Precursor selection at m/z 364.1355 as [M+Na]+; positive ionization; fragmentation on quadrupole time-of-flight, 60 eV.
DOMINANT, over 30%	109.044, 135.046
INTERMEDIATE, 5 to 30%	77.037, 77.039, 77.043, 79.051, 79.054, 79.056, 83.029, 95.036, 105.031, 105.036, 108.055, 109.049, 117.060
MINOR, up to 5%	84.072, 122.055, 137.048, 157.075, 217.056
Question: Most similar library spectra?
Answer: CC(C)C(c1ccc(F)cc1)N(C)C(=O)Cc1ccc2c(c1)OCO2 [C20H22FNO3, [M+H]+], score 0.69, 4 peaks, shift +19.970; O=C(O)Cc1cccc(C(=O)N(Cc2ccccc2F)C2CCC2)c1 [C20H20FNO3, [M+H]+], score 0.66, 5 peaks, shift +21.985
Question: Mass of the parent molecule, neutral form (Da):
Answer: 341.1461
Question: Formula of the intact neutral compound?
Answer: C17H24FNO3S
Question: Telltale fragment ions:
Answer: 109.044 = fluorobenzyl; 77.039 = phenyl
Question: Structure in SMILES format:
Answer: CC(C(=O)NCC1CCCCC1)S(=O)(=O)Cc1ccc(F)cc1
